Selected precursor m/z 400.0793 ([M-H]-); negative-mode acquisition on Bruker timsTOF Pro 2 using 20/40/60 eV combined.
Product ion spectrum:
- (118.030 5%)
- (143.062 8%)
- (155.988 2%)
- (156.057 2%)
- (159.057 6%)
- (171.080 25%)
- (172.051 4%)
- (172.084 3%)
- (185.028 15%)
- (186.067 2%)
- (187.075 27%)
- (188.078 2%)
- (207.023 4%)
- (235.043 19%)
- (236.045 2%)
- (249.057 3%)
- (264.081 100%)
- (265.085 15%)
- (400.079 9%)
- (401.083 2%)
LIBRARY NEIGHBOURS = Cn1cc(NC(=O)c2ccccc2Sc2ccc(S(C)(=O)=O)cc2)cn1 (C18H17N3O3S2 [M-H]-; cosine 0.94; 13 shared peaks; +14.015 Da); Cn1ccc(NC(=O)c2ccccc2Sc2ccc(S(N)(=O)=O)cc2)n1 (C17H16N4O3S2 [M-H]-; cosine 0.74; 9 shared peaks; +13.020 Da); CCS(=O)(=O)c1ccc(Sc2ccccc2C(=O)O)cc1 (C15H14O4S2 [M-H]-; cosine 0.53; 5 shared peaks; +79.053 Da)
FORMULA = C19H19N3O3S2
SMILES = c1(Sc2ccc(S(=O)(=O)CC)cc2)ccccc1C(=O)Nc1cnn(C)c1
